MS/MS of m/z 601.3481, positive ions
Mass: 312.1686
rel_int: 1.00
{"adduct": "[2M+Na]+", "formula": "C16H23N3O2", "precursor_ion": "C32H46N6NaO4+", "fragments": "312.1686 C16H23N3NaO2+", "instrument": "Bruker timsTOF Pro 2", "collision_energy": "40 eV", "ccs": "241.2"}
